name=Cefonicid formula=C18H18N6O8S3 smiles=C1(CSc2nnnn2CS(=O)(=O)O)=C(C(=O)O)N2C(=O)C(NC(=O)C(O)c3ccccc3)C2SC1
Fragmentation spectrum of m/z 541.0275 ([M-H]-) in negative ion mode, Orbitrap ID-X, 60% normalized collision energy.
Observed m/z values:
strong (>30%): 72.986 79.957 [O3S-] 80.965 [HO3S-]
medium (5-30%): 69.009 73.970 102.997 132.971 135.982
